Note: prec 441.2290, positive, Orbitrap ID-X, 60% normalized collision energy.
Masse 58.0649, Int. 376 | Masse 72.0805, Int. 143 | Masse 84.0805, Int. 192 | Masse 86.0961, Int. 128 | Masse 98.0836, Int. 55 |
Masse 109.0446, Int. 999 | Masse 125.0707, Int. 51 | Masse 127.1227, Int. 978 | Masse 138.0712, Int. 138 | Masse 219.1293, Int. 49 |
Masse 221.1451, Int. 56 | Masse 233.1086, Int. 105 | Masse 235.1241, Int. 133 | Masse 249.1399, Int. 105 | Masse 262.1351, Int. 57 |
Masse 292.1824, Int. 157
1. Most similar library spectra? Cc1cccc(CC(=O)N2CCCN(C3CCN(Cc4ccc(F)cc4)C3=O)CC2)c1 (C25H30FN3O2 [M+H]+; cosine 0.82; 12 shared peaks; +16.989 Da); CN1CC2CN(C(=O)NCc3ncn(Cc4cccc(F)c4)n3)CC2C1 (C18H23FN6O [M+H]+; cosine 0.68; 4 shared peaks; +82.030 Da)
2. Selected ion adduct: [M+H]+
3. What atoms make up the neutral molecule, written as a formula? C24H29FN4O3
4. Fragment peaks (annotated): 292.1824 C16H23FN3O+, 127.1227 C7H15N2+, 109.0446 C7H6F+, 84.0805 C5H10N+, 58.0649 C3H8N+
5. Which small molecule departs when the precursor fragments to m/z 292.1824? C8H7NO2
6. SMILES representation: COc1ccc(NC(=O)N2CCCN(C3CCN(Cc4ccc(F)cc4)C3=O)CC2)cc1
7. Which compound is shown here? 4-{1-[(4-FLUOROPHENYL)METHYL]-2-OXOPYRROLIDIN-3-YL}-N-(4-METHOXYPHENYL)-1,4-DIAZEPANE-1-CARBOXAMIDE
